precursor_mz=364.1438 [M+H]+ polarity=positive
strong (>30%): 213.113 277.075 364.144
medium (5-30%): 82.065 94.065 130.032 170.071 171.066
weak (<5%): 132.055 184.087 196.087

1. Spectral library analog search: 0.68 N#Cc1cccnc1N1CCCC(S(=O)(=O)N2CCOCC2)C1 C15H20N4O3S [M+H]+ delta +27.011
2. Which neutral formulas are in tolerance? C16H21N5O3S (0.0 ppm), C11H16F3N9O2 (-3.8 ppm), C14H28Cl2FNO4 (-3.9 ppm), C9H24ClFN7O3P (+4.0 ppm), C13H28ClF2N3S2 (-4.4 ppm); 45 CHNOPSFCl formulas within 5 ppm
3. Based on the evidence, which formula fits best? C16H21N5O3S
4. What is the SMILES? N#Cc1ccc(N2CC3CCN(S(=O)(=O)N4CCOCC4)C3C2)nc1
5. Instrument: Orbitrap ID-X
6. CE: 30% (normalized)
